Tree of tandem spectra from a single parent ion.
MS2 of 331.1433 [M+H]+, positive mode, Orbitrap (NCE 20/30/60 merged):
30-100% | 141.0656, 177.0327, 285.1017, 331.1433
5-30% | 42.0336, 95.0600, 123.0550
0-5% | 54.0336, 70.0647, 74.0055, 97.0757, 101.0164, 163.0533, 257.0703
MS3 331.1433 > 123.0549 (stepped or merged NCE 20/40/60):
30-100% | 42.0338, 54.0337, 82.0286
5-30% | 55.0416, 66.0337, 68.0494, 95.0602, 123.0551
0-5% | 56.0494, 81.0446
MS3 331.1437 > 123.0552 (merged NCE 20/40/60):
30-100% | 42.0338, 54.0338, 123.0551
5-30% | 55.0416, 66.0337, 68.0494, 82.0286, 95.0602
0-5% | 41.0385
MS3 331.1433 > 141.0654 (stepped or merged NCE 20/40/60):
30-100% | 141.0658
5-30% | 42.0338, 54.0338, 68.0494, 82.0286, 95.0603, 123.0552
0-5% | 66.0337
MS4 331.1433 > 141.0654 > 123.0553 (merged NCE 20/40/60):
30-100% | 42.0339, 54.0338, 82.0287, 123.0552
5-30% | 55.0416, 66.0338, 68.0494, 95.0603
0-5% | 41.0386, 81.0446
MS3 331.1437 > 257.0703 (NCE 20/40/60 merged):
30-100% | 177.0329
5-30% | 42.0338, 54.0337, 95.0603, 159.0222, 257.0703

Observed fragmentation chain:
C13H23N4O4S+ -(C7H16N2O3S)-> C6H7N2O+
C13H23N4O4S+ -(C7H16N2O3S)-> C6H7N2O+
C13H23N4O4S+ -(C7H14N2O2S)-> C6H9N2O2+ -(H2O)-> C6H7N2O+
C13H23N4O4S+ -(C4H10O)-> C9H13N4O3S+
formula: C13H22N4O4S
smiles: CCOC(=O)N1CCCN(S(=O)(=O)c2cn(C)c(C)n2)CC1
